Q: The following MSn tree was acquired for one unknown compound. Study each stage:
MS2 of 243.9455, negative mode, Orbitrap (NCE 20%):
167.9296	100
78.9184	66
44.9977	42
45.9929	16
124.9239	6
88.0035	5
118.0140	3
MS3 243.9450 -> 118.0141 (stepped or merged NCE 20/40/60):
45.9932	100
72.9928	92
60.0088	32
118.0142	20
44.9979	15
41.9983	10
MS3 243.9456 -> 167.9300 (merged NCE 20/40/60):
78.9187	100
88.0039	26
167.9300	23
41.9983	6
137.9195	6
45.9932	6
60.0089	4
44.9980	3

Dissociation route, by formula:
C4H7BrNO6- -(CH3BrO2)-> C3H4NO4-
C4H7BrNO6- -(C2H4O3)-> C2H3BrNO3-
By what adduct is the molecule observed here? [M+HCOO]-
Molecular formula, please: C3H6BrNO4
Translate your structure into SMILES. O=[N+]([O-])C(Br)(CO)CO
Annotated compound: bronopol
